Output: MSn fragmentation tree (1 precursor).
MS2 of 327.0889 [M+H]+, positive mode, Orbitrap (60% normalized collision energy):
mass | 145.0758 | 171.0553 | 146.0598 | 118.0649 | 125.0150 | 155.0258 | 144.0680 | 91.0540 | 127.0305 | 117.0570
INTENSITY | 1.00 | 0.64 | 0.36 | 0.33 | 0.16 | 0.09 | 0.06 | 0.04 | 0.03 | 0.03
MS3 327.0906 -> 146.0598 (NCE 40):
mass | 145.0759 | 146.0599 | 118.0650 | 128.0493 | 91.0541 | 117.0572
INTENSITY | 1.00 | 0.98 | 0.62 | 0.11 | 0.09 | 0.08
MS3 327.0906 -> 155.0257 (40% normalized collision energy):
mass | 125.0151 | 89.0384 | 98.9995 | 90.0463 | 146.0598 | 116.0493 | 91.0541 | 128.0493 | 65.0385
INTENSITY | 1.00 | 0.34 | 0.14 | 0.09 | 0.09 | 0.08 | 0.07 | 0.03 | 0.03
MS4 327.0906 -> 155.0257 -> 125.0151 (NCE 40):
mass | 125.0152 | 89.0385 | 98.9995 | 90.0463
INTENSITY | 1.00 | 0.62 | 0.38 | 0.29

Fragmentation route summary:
C18H16ClN2O2+ -(C9H8ClNO)-> C9H8NO+
C18H16ClN2O2+ -(C10H8N2O)-> C8H8ClO+ -(CH2O)-> C7H6Cl+
Formula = C18H15ClN2O2
Smiles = COc1ccc(Cl)cc1CC(=O)Nc1cncc2ccccc12
